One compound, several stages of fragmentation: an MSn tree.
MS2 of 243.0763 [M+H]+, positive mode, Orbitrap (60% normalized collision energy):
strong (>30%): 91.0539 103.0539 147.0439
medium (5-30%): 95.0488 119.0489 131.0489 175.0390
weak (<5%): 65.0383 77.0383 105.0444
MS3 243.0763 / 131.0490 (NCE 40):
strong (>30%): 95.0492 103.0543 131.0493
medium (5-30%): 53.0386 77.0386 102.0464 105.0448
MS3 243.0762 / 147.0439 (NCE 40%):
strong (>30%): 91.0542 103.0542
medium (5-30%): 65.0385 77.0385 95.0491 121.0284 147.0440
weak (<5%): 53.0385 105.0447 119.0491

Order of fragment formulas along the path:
C13H11N2O3+, minus C4H4N2O2 gives C9H7O+
C13H11N2O3+, minus C4H4N2O gives C9H7O2+
- Write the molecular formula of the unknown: C13H10N2O3
- Enter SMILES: O=C(O)c1oc2ccccc2c1Cn1cccn1
